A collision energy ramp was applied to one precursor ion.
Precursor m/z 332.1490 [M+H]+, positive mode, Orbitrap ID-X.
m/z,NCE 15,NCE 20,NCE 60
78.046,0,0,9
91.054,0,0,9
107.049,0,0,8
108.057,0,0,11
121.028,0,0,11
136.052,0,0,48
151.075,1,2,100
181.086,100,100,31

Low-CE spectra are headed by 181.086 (C10H13O3+); high-CE spectra are headed by 151.075 (C9H11O2+).
Question: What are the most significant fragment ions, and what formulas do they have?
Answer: 181.086 C10H13O3+; 151.075 C9H11O2+; 136.052 C8H8O2+; 121.028 C7H5O2+; 108.057 C7H8O+
Question: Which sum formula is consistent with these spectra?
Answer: C18H21NO5
Question: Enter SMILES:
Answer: COc1cc(OC)c(OC)cc1CNCc1ccc2c(c1)OCO2
